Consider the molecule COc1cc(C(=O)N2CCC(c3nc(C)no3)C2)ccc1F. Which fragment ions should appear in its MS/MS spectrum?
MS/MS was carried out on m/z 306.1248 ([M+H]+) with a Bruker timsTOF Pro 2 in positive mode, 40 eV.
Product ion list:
153.035	999	C8H6FO2+
125.040	485	C7H6FO+
95.030	109	C6H4F+
77.038	86	C6H5+
110.017	40
97.045	30	C6H6F+
